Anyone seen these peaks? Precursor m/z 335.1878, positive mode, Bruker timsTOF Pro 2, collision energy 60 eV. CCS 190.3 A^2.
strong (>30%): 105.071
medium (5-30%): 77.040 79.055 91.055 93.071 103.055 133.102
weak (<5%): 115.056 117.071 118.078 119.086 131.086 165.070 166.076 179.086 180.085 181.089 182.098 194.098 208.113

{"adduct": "[M+H]+", "formula": "C20H22N4O", "smiles": "Cc1ccc(C(C)(C)C(=O)Nc2cccc(Cn3cncn3)c2)cc1"}
